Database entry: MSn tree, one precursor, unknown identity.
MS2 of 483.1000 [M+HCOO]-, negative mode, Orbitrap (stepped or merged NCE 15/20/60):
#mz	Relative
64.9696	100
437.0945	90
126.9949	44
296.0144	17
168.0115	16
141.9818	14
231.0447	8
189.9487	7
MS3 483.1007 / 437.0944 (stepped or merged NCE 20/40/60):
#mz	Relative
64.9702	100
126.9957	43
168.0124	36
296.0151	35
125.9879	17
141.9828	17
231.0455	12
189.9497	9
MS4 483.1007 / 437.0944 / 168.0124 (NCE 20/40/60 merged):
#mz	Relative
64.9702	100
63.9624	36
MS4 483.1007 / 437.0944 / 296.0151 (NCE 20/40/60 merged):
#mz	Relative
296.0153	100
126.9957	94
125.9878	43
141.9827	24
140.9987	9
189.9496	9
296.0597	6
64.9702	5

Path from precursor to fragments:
C21H24ClN2O7S-, minus CH2O2 gives C20H22ClN2O5S-, minus C13H16ClNO3 gives C7H6NO2S-
C21H24ClN2O7S-, minus CH2O2 gives C20H22ClN2O5S-, minus C7H11NO2 gives C13H11ClNO3S-
Assigned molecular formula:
C20H23ClN2O5S
Enter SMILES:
c1cccc(CNS(=O)(=O)c2ccc(OCC(=O)NCC3CCCO3)c(Cl)c2)c1
